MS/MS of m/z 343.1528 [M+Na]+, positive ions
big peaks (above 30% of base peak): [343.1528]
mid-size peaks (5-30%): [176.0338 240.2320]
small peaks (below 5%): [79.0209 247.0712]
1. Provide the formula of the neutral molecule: C19H20N4O
2. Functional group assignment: amide; benzene ring; imidazole
3. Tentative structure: O=C(NCC1(Cc2ccccc2)CCC1)c1nccn2ccnc12
4. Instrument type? Orbitrap ID-X
5. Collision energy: NCE 20%
